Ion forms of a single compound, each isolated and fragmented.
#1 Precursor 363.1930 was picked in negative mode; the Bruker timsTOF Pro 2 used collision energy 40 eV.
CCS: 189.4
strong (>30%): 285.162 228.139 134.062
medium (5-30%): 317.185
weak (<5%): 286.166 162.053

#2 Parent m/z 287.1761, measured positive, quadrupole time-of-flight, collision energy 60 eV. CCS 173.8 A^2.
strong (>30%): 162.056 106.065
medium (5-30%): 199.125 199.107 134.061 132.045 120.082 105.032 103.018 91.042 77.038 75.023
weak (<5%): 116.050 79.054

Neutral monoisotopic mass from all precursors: 318.1948 from 363.1930 as [M+HCOO]-, 318.1950 from 287.1761 as [M+H-CH3OH]+.
Question: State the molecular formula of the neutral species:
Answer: C18H26N2O3
Question: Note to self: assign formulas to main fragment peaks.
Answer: from the [M+H-CH3OH]+ precursor, 162.056 C9H8NO2+, 106.065 C7H8N+, 105.032 C7H5O+, 103.018 C7H3O+, 91.042 C6H5N+
Question: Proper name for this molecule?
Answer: N1-{[1-(2-methoxyethyl)cyclopentyl]methyl}-N3-methylbenzene-1,3-dicarboxamide
Question: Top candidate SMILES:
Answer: CNC(=O)c1cccc(C(=O)NCC2(CCOC)CCCC2)c1
